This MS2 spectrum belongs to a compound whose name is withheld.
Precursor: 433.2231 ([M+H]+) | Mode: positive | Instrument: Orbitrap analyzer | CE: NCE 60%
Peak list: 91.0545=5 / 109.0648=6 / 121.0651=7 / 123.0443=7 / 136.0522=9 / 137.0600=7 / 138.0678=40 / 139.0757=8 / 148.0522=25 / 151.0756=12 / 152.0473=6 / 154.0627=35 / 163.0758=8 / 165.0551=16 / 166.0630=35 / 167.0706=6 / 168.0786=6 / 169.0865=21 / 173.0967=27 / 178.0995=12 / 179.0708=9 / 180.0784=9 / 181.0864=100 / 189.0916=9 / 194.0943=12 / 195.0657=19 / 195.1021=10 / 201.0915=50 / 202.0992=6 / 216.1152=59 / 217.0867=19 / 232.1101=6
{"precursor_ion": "C24H33O7+", "formula": "C24H32O7", "rdbe": "9", "smiles": "COc1cc(C2OC(c3cc(OC)c(OC)c(OC)c3)C(C)C2C)cc(OC)c1OC", "name": "(2R,3R,4R,5R)-3,4-dimethyl-2,5-bis(3,4,5-trimethoxyphenyl)oxolane", "reported_from": "Virola surinamensis, Piper solmsianum, Beilschmiedia tsangii and others"}
